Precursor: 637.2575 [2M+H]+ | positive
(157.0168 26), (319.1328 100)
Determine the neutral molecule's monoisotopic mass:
318.1247
What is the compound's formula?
C16H19ClN4O
Give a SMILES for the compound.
Cc1ccncc1C1CCN(C(=O)c2nn(C)c(C)c2Cl)C1
MS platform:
Bruker timsTOF Pro 2
Which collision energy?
20/40/60 eV combined
Collision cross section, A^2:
239.3
